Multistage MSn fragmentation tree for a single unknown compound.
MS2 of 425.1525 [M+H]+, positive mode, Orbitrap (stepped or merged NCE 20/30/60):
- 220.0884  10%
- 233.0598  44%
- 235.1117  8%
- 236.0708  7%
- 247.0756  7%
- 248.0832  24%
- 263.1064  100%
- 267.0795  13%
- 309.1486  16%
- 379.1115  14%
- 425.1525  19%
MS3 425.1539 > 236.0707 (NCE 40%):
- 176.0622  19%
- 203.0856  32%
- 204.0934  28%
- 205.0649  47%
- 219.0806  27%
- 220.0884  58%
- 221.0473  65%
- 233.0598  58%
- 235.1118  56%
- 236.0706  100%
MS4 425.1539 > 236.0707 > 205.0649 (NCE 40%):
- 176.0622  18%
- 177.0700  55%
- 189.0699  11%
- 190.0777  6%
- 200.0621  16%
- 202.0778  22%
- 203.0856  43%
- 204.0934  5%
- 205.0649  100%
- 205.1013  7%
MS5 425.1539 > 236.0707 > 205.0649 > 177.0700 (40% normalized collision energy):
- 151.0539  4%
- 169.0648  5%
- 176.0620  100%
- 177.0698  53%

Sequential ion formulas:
C23H25N2O4S+ -(C8H15NO2S)-> C15H10NO2+ -(HNO)-> C15H9O+ -(CO)-> C14H9+
1. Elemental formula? C23H24N2O4S
2. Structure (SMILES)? CCCC1=C(C(=O)OCC)C(c2c(OC)ccc3ccccc23)N2C(=O)CSC2=N1
3. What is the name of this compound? ETHYL 5-(2-METHOXYNAPHTHALEN-1-YL)-3-OXO-7-PROPYL-2H,3H,5H-[1,3]THIAZOLO[3,2-A]PYRIMIDINE-6-CARBOXYLATE
